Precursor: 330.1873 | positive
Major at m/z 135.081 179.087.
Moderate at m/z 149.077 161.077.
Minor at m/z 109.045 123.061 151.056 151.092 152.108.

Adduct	[M+H]+
Neutral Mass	329.1791
Formula	C20H24FNO2
Fragments	179.087 C11H12FO+; 161.077 C11H10F+; 149.077 C10H10F+; 109.045 C7H6F+
Smiles	c1cc(C)c(OC)cc1CNC1(c2cccc(F)c2)CCOCC1
Instrument	Bruker timsTOF Pro 2
Collision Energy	20 eV
Ccs	180.4
